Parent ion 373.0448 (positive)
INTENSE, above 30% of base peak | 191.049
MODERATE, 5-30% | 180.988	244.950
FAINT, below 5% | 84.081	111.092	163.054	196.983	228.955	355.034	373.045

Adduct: [M+H]+
Candidate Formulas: C15H17ClN2O3S2 (+1.6 ppm), C16H18ClO4PS (+6.3 ppm), C11H18ClF4O3PS (+9.8 ppm); 204 CHNOPSFCl formulas within 10 ppm
Formula: C15H17ClN2O3S2
Smiles: Cc1sc2ccc(Cl)cc2c1S(=O)(=O)NC1CCCCNC1=O
Instrument: Bruker timsTOF Pro 2
Collision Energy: 20 eV
Ccs: 178.7
